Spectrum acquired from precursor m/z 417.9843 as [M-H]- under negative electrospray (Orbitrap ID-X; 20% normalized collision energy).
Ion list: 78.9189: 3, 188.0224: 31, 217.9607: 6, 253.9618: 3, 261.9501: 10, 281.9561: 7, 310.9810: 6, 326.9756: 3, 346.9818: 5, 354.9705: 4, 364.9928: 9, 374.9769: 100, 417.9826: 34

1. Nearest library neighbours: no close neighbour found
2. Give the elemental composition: C17H11BrFN3O4
3. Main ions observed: 374.9769 C16H9BrFN2O3-, 310.9810 C15H8BrN2O-, 261.9501 C11H5BrNO2-, 253.9618 C10H6BrFNO-, 188.0224 C9H4N2O3-
4. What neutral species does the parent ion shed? CHNO (isocyanic acid) to 374.9769
5. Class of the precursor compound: Benzenoids > Benzene and substituted derivatives > Halobenzenes
6. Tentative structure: C(c1ccc(Br)cc1F)N1C(=O)c2cccn2C2(CC(=O)NC2=O)C1=O
7. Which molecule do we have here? Ranirestat
